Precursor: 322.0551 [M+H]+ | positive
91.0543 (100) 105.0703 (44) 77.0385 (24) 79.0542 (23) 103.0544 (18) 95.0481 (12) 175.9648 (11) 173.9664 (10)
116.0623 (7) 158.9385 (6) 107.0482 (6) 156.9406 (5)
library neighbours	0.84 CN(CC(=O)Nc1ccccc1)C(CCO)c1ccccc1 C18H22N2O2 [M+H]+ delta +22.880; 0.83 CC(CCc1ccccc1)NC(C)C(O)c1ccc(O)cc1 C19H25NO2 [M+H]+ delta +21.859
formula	C14H16BrN3O
fragments	105.0703 C8H9+, 103.0544 C8H7+, 91.0543 C7H7+, 79.0542 C6H7+, 77.0385 C6H5+
name	2-[(5-bromopyrimidin-2-yl)amino]-3-phenylbutan-1-ol
smiles	CC(c1ccccc1)C(CO)Nc1ncc(Br)cn1
instrument	Bruker timsTOF Pro 2
collision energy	60 eV
ccs	164.0
